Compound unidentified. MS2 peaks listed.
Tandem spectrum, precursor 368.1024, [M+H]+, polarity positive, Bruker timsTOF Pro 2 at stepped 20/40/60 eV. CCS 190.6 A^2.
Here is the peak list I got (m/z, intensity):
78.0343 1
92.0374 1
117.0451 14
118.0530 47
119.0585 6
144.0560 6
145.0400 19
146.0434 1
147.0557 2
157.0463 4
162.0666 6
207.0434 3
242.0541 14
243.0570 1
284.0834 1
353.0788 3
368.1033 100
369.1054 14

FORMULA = C17H13F4N3O2
SMILES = COc1ccc(C(NC(=O)c2ccc3nccn3c2)C(F)(F)F)cc1F
